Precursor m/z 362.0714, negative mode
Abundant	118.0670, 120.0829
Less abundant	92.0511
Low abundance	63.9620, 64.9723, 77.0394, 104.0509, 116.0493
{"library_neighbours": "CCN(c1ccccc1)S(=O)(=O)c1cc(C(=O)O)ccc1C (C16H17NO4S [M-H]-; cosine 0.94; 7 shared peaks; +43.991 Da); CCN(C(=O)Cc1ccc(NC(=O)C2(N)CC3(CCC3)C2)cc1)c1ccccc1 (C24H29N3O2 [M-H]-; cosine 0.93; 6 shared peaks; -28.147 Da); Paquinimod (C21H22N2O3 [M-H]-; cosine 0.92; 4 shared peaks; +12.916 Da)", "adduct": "[M-H]-", "candidate_formulas": "C11H18F4N3O2PS (-1.8 ppm), C17H17NO6S (+2.8 ppm), C15H19F2NO3S2 (+3.4 ppm), C14H19Cl2N3O4 (+9.4 ppm); 113 CHNOPSFCl formulas within 10 ppm", "formula": "C17H17NO6S", "groups": "carboxylic acid, aniline nitrogen, sulfonamide, benzene ring", "smiles": "CCN(c1ccccc1)S(=O)(=O)c1cc2c(c(C(=O)O)c1)OCCO2", "instrument": "Bruker timsTOF Pro 2", "collision_energy": "60 eV", "ccs": "185.6"}
